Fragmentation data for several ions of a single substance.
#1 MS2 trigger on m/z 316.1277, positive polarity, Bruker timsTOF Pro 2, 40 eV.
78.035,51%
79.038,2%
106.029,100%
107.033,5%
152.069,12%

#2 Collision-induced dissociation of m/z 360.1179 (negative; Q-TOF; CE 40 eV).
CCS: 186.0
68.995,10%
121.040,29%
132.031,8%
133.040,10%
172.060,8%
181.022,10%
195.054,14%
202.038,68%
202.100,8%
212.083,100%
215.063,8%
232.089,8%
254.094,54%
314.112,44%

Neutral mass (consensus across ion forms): 315.1204 from 316.1277 as [M+H]+; 315.1197 from 360.1179 as [M+HCOO]-
Formula	C14H16F3N3O2
Fragments	from the [M+HCOO]- precursor, 314.112 C14H15F3N3O2-; 254.094 C14H12N3O2-; 212.083 C12H10N3O-; 133.040 C7H5N2O-; 121.040 C6H5N2O-
Smiles	CC(=O)NC1CCC(C(F)(F)F)N(C(=O)c2cccnc2)C1
